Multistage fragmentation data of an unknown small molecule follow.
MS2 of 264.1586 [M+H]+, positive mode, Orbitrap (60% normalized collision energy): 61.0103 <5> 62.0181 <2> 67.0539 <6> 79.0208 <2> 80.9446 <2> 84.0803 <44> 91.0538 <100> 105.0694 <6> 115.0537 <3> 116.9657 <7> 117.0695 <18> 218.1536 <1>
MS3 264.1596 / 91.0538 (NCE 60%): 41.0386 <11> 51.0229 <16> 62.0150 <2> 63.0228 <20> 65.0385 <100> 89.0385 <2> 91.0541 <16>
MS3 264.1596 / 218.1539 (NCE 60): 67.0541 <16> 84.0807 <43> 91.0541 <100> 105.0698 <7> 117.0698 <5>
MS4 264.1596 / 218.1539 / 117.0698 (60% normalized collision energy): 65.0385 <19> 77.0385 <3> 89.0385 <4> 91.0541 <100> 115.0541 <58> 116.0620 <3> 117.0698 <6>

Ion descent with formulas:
C15H22NO3+, minus C8H15NO3 gives C7H7+
C15H22NO3+, minus CH2O2 gives C14H20NO+, minus C5H11NO gives C9H9+
{"formula": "C15H21NO3", "smiles": "c1(CC(CO)NC2(C(=O)O)CCCC2)ccccc1"}
